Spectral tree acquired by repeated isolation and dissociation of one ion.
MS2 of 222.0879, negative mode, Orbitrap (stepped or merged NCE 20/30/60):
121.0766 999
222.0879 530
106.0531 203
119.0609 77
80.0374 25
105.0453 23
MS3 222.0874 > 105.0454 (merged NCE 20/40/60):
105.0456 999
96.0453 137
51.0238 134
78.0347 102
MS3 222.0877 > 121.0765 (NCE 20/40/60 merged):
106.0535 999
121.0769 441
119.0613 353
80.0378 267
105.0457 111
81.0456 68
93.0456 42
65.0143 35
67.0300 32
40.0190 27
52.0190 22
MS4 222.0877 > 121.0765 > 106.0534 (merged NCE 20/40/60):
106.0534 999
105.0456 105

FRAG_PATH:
C10H12N3O3- -(C4H7NO3)-> C6H5N2-
C10H12N3O3- -(C3H3NO3)-> C7H9N2- -(CH3)-> C6H6N2-
By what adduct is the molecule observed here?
[M-H]-
Neutral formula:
C10H13N3O3
Which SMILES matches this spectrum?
CN1C(=O)CC(C(=O)O)C1c1ccnn1C
Compound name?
1-methyl-2-(1-methyl-1H-pyrazol-5-yl)-5-oxopyrrolidine-3-carboxylic acid
